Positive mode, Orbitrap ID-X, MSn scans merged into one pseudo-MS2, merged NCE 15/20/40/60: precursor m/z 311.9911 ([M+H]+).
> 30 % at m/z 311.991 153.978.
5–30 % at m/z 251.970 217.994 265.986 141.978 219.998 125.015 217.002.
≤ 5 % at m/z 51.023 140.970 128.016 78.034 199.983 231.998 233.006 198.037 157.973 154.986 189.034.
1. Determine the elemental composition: C13H10ClNO2S2
2. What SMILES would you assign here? O=C(O)CSc1cccnc1Sc1ccc(Cl)cc1
